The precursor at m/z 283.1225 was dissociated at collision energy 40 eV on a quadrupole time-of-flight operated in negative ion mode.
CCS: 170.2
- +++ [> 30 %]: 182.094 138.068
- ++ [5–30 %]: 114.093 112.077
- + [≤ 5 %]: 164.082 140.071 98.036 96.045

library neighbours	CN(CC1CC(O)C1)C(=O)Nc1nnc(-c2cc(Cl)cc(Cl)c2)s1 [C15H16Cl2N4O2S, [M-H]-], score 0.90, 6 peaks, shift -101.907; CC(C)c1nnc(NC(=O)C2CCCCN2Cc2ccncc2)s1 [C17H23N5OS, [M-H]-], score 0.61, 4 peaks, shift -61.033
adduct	[M-H]-
candidate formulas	C12H20N4O2S (-3.2 ppm), C7H15F3N8O (-8.1 ppm), C11H21FO7 (+9.3 ppm), C11H25ClN2O2S (-9.7 ppm); 26 CHNOPSFCl formulas within 10 ppm
formula	C12H20N4O2S
fragments	114.093 C6H12NO-, 112.077 C6H10NO-
groups	alcohol; urea
smiles	c1(C(C)C)nsc(NC(=O)N(C)CC2CC(O)C2)n1
